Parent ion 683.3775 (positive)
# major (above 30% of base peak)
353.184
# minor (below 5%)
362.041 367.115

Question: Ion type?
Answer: [2M+Na]+
Question: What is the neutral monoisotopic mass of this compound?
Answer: 330.1943
Question: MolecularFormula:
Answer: C19H26N2O3
Question: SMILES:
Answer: CCN(CC(=O)Nc1c(C)cccc1C)C(=O)C1CC2CCC1O2
Question: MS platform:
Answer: Bruker timsTOF Pro 2
Question: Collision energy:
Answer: 20 eV
Question: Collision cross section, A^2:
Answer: 252.2
